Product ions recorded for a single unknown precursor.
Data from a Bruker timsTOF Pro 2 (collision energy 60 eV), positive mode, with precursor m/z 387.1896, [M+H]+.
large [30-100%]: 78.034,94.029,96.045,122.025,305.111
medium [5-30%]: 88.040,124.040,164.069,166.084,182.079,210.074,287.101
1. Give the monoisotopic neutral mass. 386.1817
2. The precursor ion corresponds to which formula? C19H26F3N2O3+
3. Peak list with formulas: 305.111 C13H16F3N2O3+; 210.074 C8H11F3NO2+; 78.034 C5H4N+
4. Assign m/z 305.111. C13H16F3N2O3+
5. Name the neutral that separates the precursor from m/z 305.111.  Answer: C6H10
6. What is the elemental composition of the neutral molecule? C19H25F3N2O3
7. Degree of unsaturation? 7
8. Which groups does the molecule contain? amide, alcohol, pyridine, trifluoromethyl
9. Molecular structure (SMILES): C1CCC(O)(C(F)(F)F)CCN1C(=O)c1ccnc(OC2CCCCC2)c1
